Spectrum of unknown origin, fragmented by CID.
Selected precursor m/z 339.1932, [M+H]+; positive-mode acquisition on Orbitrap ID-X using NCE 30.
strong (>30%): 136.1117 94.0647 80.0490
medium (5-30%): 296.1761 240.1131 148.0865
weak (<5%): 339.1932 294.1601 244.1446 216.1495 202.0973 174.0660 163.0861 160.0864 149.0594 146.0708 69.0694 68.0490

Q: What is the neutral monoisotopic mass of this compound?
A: 338.1855
Q: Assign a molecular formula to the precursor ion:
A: C18H23N6O+
Q: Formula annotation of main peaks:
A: 136.1117 C9H14N+; 94.0647 C6H8N+; 80.0490 C5H6N+
Q: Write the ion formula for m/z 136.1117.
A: C9H14N+
Q: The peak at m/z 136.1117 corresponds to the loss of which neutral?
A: C9H9N5O
Q: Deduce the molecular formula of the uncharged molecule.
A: C18H22N6O
Q: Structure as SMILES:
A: Cc1nnnn1-c1cccc(NC(=O)C(CC(C)C)n2cccc2)c1
